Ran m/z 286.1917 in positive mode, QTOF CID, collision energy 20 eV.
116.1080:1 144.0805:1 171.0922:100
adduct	[M+H]+
formula	C17H23N3O
fragments	171.0922 C11H11N2+
smiles	Cc1ccc(-c2n[nH]cc2CNC2CCC(O)CC2)cc1
